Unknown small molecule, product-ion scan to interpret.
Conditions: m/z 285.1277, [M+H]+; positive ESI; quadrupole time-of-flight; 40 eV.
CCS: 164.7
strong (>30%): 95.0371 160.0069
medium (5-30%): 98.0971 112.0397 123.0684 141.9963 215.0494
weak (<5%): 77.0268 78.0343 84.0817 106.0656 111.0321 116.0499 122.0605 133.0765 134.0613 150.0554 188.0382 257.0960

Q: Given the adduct [M+H]+, what is the neutral mass? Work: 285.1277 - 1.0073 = 284.1204 Da.
Elemental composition C13H20N2O3S (+3.4 ppm, RDBE 5), picked from 30 formulas within 10 ppm.
Major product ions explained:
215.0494 C8H11N2O3S+, loss of C5H10
160.0069 C5H6NO3S+, loss of C8H15N
141.9963 C5H4NO2S+, loss of C8H17NO
123.0684 C7H9NO+, loss of C6H12NO2S
98.0971 C6H12N+, loss of C7H9NO3S
95.0371 C5H5NO+, loss of C8H16NO2S
84.0817 C5H10N+, loss of C8H11NO3S
78.0343 C5H4N+, loss of C8H17NO3S
77.0268 C5H3N+, loss of C8H18NO3S
The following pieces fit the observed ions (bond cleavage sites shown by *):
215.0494 *Oc1ccc(S(=O)(=O)N(*)C(C)C)cn1
160.0069 *Oc1ccc(S(*)(=O)=O)cn1
141.9963 *c1ccc(S(*)(=O)=O)cn1
123.0684 *c1ccc(OCC)nc1
Record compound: N-cyclopropyl-6-ethoxy-N-(propan-2-yl)pyridine-3-sulfonamide [C13H20N2O3S] CCOc1ccc(S(=O)(=O)N(C(C)C)C2CC2)cn1
